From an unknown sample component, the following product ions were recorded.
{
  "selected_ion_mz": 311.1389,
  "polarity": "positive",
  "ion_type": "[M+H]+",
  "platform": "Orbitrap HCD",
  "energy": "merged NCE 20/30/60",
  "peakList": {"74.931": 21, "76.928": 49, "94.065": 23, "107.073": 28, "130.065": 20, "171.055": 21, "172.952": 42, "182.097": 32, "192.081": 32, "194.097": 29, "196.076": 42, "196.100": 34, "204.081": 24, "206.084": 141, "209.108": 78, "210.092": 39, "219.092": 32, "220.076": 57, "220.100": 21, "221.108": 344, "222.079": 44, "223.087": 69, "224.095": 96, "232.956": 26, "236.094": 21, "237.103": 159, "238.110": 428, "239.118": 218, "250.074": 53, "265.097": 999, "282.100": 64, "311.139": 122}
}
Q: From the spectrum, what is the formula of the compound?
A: C18H18N2O3
Q: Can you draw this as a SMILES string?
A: CCOC(=O)c1c(C)[nH]c(C=C2C(=O)Nc3ccccc32)c1C
Q: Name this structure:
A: VEGF Receptor 2 Kinase Inhibitor I
